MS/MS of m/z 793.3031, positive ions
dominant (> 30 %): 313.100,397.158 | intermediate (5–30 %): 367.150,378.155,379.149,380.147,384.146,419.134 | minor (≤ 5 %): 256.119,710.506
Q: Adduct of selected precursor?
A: [2M+H]+
Q: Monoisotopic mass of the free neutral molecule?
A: 396.1497
Q: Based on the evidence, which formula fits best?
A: C19H22F2N2O5
Q: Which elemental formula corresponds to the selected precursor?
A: C38H45F4N4O10+
Q: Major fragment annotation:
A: 313.100 C14H15F2N2O4+
Q: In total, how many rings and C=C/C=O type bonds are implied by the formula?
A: 9
Q: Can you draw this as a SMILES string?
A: O=C(O)CCN(C(=O)C1CC(=O)N(c2cc(F)cc(F)c2)C1)C1CCOCC1
Q: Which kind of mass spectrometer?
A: Bruker timsTOF Pro 2
Q: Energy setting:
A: 40 eV
Q: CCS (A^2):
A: 273.3
